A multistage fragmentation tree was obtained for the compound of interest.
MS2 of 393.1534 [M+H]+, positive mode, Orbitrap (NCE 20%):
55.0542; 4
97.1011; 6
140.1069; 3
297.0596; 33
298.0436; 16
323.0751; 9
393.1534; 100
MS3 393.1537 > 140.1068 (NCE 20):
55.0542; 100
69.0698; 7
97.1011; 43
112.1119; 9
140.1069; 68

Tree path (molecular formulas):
C19H20F3N4O2+ -(C11H6F3N3O)-> C8H14NO+
FORMULA: C19H19F3N4O2
SMILES: CC1CCCC(C)N1C(=O)c1cc2nc(-c3ccco3)cc(C(F)(F)F)n2n1
